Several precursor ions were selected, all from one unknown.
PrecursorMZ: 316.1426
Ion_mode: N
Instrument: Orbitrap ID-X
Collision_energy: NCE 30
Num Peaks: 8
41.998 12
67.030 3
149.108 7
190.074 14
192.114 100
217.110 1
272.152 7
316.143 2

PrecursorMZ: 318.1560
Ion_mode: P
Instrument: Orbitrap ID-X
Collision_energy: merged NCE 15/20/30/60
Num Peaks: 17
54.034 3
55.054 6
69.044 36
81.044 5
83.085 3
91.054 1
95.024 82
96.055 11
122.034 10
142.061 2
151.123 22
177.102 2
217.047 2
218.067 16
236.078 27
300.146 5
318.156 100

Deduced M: 317.1499 from 316.1426 as [M-H]-, 317.1487 from 318.1560 as [M+H]+.
From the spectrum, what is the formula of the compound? C15H19N5O3. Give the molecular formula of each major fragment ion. from the [M-H]- precursor, 272.152 C14H18N5O-, 192.114 C10H14N3O-, 190.074 C8H8N5O-, 149.108 C9H13N2-, 41.998 CNO-. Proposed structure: O=C(O)Cn1ccc(NC(=O)c2cnn(C3CCCCC3)c2)n1.
